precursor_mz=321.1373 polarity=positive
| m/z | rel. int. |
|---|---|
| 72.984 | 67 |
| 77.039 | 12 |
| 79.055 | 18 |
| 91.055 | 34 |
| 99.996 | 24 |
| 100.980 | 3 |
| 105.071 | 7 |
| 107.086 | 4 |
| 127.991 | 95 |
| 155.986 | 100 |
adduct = [M+H-H2O]+
candidate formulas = C9H23N8O2PS (+1.1 ppm), C17H23ClN2O3 (+2.6 ppm), C23H18N2O (-3.9 ppm), C13H19FN8S (-9.3 ppm); 54 CHNOPSFCl formulas within 10 ppm
formula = C17H23ClN2O3
smiles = CC(C)Oc1ncc(C(=O)NCC2(C3(O)CCC3)CC2)cc1Cl
instrument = Bruker timsTOF Pro 2
collision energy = 60 eV
ccs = 182.2
